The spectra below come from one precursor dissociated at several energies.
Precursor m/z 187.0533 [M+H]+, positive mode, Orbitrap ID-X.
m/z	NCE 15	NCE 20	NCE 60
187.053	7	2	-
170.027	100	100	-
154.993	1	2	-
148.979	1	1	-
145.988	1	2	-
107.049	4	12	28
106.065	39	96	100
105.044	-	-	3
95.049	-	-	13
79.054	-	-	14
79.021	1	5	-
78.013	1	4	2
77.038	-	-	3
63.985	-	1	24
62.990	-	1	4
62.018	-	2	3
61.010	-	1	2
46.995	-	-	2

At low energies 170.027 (C7H8NO2S+) dominates the spectrum; 106.065 (C7H8N+) does so at high energies.
1. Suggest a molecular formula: C7H10N2O2S
2. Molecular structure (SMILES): NCc1ccc(S(N)(=O)=O)cc1
3. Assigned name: mafenide
